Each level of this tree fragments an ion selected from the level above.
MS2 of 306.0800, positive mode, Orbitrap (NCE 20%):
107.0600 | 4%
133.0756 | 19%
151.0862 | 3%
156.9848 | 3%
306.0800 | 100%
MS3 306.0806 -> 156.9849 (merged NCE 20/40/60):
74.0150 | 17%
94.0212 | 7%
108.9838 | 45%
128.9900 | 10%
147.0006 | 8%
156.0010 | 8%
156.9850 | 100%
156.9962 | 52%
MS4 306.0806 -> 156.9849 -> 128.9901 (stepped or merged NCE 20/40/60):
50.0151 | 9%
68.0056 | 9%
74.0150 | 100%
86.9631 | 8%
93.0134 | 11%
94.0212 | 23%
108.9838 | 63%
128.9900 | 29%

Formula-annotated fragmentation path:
C15H14ClFN3O+ -(C8H11N3)-> C7H3ClFO+ -(CO)-> C6H3ClF+
Give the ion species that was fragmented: [M+H]+
Formula: C15H13ClFN3O
What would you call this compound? 2-chloro-4-fluoro-N-[1-(pyridin-2-yl)azetidin-3-yl]benzamide
Annotation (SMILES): O=C(NC1CN(c2ccccn2)C1)c1ccc(F)cc1Cl
